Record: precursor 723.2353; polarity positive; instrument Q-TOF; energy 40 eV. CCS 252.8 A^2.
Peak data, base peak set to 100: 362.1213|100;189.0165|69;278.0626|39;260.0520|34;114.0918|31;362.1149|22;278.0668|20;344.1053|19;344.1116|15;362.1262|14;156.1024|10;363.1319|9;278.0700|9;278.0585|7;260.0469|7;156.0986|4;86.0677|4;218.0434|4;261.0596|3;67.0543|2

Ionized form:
[2M+H]+
What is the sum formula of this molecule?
C16H18F3NO5
Candidate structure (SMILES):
O=C(O)CCN(C(=O)c1ccc(OC(F)(F)F)cc1)C1CCOCC1
